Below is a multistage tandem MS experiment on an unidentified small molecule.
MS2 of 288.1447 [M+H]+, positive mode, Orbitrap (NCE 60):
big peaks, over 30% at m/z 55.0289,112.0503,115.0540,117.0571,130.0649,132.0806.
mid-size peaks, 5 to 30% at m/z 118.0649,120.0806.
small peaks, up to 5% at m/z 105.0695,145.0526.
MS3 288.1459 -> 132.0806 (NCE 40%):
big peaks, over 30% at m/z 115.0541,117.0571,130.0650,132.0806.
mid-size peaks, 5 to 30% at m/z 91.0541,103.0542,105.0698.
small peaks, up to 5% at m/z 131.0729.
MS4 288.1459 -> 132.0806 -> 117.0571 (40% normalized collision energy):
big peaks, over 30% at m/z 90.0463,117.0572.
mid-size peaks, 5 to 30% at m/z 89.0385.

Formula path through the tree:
C14H18N5O2+ -(C5H8N4O2)-> C9H10N+ -(CH3)-> C8H7N+
{"formula": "C14H17N5O2", "smiles": "Cn1cnn(CC(=O)N2CCCC2c2cccnc2)c1=O"}
